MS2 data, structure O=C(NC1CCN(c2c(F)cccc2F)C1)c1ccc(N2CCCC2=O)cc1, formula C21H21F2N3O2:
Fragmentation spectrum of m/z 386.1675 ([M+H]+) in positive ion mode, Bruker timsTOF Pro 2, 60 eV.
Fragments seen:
[mz:91.054, intensity:2; mz:92.050, intensity:3, id:C6H6N+; mz:104.049, intensity:9, id:C7H6N+; mz:105.057, intensity:4, id:C7H7N+; mz:105.070, intensity:2; mz:115.054, intensity:8, id:C9H7+; mz:117.058, intensity:10, id:C8H7N+; mz:117.070, intensity:3, id:C9H9+; mz:118.065, intensity:3, id:C8H8N+; mz:120.044, intensity:14, id:C7H6NO+; mz:130.065, intensity:2, id:C9H8N+; mz:131.073, intensity:4, id:C9H9N+; mz:132.045, intensity:14, id:C8H6NO+; mz:132.081, intensity:6, id:C9H10N+; mz:140.031, intensity:4, id:C7H4F2N+; mz:160.076, intensity:60, id:C10H10NO+; mz:188.071, intensity:100, id:C11H10NO2+]
Ion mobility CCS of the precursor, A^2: 195.4
